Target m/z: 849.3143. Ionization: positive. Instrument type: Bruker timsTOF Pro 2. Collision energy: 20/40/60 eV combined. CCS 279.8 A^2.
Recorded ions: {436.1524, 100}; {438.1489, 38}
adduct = [2M+Na]+
neutral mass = 413.1619
formula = C21H24ClN5O2
precursor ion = C42H48Cl2N10NaO4+
